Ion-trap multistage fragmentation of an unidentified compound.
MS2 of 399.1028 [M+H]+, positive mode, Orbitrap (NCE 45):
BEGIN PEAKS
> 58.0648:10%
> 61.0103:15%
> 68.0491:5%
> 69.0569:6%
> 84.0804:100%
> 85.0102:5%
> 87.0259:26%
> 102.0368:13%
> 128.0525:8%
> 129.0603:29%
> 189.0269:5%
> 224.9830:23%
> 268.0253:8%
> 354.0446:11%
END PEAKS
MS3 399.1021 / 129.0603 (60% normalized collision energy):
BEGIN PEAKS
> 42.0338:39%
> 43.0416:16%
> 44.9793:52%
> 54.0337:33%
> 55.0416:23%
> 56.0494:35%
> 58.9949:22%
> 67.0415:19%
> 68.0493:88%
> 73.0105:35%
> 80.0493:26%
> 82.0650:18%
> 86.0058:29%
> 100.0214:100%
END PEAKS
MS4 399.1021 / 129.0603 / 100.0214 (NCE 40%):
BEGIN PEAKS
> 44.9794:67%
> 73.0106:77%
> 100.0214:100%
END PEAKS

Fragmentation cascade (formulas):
C15H22F3N2O3S2+, minus C9H11F3NO3S gives C6H11NS+, minus C2H5 gives C4H6NS+
1. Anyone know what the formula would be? C15H21F3N2O3S2
2. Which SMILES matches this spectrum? CN(C)CC1CSCCCN1S(=O)(=O)c1ccc(OC(F)(F)F)cc1
